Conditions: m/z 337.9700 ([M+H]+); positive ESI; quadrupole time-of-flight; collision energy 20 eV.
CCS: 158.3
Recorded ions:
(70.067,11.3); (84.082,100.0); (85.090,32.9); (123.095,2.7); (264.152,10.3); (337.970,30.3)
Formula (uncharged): C10H12BrNO5S
Exercise: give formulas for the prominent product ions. 85.090 C5H11N+; 84.082 C5H10N+; 70.067 C4H8N+
Q: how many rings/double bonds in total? 5
What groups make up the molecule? carboxylic acid, sulfonamide, furan, aryl bromide
Output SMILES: CCN(C1CC1)S(=O)(=O)c1cc(C(=O)O)oc1Br
